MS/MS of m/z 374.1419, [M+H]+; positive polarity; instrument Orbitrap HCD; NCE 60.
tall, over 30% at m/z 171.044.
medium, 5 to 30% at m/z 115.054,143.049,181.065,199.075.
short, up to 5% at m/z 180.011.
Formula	C20H23NO4S
Smiles	CCOc1ccc2ccccc2c1C(=O)N1CCC(SCC(=O)OC)C1
